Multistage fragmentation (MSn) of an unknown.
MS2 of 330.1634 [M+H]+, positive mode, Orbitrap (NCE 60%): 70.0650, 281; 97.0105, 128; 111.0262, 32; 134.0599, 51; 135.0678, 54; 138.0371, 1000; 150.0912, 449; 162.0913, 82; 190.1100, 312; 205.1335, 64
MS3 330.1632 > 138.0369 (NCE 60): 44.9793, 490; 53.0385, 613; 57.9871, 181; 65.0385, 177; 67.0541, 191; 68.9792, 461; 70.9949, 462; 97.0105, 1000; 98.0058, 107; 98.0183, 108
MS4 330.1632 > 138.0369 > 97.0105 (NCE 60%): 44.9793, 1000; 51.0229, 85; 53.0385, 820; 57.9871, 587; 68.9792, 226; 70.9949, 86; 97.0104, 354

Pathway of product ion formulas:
C18H24N3OS+ -(C11H16N2O)-> C7H8NS+ -(C2H3N)-> C5H5S+
Composition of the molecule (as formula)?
C18H23N3OS
Tentative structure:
c12nc(CN3CCN(c4ccccc4OC)CC3)sc1CCC2
Annotated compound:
1-({4H,5H,6H-cyclopenta[d][1,3]thiazol-2-yl}methyl)-4-(2-methoxyphenyl)piperazine
